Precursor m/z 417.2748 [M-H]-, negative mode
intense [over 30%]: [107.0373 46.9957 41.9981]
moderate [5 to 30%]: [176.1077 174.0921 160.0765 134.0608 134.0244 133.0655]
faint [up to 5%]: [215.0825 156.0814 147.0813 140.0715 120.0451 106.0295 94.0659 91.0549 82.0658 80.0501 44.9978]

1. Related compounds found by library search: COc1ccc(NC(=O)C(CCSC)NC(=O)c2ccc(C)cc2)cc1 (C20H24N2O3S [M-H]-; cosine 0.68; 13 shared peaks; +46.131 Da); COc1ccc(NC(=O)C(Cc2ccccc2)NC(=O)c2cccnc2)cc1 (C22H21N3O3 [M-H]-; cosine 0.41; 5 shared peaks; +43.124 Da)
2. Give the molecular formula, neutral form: C24H38N2O4
3. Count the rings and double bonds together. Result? 7
4. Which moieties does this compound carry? ester; amide; methoxy; benzene ring
5. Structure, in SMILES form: COC(=O)C(CC(C)C)NC(=O)C(CC(C)C)NC(=O)c1ccc(C(C)(C)C)cc1
6. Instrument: Orbitrap ID-X
7. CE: NCE 60%
